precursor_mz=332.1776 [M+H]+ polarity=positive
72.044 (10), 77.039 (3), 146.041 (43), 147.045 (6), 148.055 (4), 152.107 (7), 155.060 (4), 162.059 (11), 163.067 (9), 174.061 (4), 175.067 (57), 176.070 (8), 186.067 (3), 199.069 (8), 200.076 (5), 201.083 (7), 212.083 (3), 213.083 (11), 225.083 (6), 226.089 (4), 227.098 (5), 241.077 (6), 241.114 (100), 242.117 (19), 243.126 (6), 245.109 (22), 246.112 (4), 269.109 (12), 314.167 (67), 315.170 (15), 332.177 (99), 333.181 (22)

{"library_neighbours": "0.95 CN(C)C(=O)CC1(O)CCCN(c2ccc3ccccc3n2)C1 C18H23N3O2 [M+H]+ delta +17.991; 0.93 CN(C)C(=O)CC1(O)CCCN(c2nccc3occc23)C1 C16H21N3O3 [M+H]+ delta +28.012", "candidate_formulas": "C18H22FN3O2 (+2.2 ppm), C16H27FNO3P (-2.8 ppm), C13H20F3N7 (-8.8 ppm); 36 CHNOPSFCl formulas within 10 ppm", "formula": "C18H22FN3O2", "rdbe": "9", "smiles": "CN(C)C(=O)CC1(O)CCCN(c2nccc3ccc(F)cc23)C1", "instrument": "Bruker timsTOF Pro 2", "collision_energy": "20/40/60 eV combined", "ccs": "175.0"}
